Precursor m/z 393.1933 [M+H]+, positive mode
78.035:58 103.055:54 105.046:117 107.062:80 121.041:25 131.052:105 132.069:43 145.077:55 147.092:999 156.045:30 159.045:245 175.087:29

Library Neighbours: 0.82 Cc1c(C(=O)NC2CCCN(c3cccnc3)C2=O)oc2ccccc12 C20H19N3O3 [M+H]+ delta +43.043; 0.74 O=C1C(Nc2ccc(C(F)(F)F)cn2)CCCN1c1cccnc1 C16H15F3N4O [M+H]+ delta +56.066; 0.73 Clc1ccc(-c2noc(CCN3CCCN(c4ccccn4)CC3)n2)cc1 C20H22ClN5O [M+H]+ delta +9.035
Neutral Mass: 392.1848
Formula: C22H24N4O3
Smiles: CN(C)Cc1c(C(=O)NC2CCCN(c3cccnc3)C2=O)oc2ccccc12
Instrument: Bruker timsTOF Pro 2
Collision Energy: 60 eV
Ccs: 191.7
